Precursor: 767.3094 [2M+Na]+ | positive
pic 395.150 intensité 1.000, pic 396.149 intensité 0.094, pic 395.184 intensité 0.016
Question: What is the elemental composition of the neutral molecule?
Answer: C19H21FN4O3
Question: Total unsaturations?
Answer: 11
Question: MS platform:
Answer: Bruker timsTOF Pro 2
Question: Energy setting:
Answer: 20 eV
Question: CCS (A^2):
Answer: 257.8
